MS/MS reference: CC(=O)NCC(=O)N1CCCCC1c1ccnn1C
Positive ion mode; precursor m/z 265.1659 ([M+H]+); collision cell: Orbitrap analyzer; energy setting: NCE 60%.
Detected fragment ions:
    (43.0180,4) "C2H3O+"
    (56.0497,6) "C3H6N+"
    (67.0544,31) "C5H7+"
    (70.0653,25) "C4H8N+"
    (80.0497,5) "C5H6N+"
    (83.0606,36) "C4H7N2+"
    (84.0810,21) "C5H10N+"
    (91.0545,4)
    (93.0576,5) "C6H7N+"
    (94.0654,8) "C6H8N+"
    (95.0606,100) "C5H7N2+"
    (97.0763,13) "C5H9N2+"
    (108.0811,7) "C7H10N+"
    (109.0764,5) "C6H9N2+"
    (121.0765,17) "C7H9N2+"
    (133.0766,4) "C8H9N2+"
    (134.0844,4) "C8H10N2+"
    (135.0922,4) "C8H11N2+"
    (149.1080,77) "C9H13N2+"
    (166.1347,8) "C9H16N3+"
